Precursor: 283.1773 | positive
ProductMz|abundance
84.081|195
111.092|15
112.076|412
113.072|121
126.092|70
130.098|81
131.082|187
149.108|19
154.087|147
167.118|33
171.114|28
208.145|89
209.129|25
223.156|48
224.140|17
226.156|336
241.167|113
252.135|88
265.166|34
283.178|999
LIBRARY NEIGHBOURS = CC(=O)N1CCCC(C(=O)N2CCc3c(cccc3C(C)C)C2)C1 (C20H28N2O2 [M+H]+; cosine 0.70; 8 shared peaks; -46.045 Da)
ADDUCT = [M+H]+
FORMULA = C13H22N4O3
SMILES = CNC(=O)NC1CN(C(=O)C2CCCN(C(C)=O)C2)C1
INSTRUMENT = Bruker timsTOF Pro 2
COLLISION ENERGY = 20/40/60 eV combined
